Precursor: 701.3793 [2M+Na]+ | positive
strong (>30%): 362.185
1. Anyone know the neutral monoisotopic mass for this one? 339.1947
2. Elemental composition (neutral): C20H25N3O2
3. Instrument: Bruker timsTOF Pro 2
4. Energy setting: 60 eV
5. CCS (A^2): 269.3
